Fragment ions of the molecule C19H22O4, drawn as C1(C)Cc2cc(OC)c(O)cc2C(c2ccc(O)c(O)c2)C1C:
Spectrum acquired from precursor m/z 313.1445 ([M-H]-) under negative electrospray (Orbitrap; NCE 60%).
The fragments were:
109.0293 16
148.0528 4
173.0605 3
193.0864 4
212.0473 3
213.0551 7
224.0471 6
225.0549 7
240.0419 4
241.0498 100
281.1171 3
297.1117 4
